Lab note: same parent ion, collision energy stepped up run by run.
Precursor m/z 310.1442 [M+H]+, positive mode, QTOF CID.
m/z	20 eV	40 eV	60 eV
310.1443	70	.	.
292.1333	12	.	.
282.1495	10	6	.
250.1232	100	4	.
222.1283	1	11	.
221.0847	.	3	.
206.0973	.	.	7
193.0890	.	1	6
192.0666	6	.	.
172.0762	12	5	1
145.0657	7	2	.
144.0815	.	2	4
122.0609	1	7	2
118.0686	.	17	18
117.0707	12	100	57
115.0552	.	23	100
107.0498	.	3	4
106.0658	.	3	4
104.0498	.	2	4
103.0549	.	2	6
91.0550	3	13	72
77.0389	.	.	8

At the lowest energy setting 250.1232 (C17H16NO+) is the base peak; at the highest, 115.0552 (C9H7+) is.
FRAGMENTS: 292.1333 C19H18NO2+; 250.1232 C17H16NO+; 222.1283 C16H16N+; 172.0762 C11H10NO+; 117.0707 C9H9+; 115.0552 C9H7+; 91.0550 C7H7+
FORMULA: C19H19NO3
SMILES: O=C(O)CCc1ccc(NC(=O)C2(c3ccccc3)CC2)cc1
